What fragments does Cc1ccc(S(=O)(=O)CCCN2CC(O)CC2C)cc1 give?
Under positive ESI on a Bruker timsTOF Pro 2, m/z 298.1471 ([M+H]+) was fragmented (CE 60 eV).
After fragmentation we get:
65.039:6 77.039:2 82.065:8 91.054:100 100.076:3 110.097:6 111.027:3 114.092:6 139.022:9 155.017:2
Ion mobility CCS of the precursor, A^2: 167.2
